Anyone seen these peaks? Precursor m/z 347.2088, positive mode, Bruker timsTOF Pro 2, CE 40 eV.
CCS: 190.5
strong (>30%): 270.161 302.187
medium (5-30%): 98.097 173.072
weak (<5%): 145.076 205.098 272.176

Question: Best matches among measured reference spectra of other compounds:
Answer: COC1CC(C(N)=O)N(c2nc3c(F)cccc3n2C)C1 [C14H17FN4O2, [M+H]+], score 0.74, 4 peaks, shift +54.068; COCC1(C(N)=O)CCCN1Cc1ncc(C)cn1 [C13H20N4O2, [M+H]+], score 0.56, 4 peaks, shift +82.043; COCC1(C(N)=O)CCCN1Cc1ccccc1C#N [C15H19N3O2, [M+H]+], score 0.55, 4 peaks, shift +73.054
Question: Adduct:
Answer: [M+H]+
Question: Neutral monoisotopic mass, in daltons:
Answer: 346.2005
Question: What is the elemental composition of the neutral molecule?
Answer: C18H26N4O3
Question: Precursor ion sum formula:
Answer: C18H27N4O3+
Question: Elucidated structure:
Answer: COC1CC(C(N)=O)N(c2ccc(C(=O)N3CCC(C)CC3)cn2)C1
